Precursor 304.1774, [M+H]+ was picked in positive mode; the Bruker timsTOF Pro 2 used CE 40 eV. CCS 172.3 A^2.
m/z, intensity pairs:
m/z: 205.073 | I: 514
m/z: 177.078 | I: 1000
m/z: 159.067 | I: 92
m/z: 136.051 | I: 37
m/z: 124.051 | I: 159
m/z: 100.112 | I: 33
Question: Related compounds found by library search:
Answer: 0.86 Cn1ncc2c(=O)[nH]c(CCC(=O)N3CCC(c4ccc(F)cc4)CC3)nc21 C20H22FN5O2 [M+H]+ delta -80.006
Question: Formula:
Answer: C15H21N5O2
Question: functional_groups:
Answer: amide, pyrazole, pyrimidine
Question: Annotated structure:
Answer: C1CCC1N(CC)C(=O)CCc1nc2c(cnn2C)c(=O)[nH]1
Question: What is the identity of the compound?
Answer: N-cyclobutyl-N-ethyl-3-{1-methyl-4-oxo-1H,4H,5H-pyrazolo[3,4-d]pyrimidin-6-yl}propanamide
